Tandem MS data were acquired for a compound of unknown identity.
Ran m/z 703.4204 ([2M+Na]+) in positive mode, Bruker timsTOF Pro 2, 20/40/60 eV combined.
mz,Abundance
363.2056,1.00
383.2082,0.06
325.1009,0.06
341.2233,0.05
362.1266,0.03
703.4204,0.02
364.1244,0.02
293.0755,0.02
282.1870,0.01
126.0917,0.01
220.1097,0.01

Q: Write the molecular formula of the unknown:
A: C21H28N2O2
Q: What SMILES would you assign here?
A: C1C2CC3CC(NC(C)=O)(C2)CC1(C(=O)Nc1ccccc1CC)C3
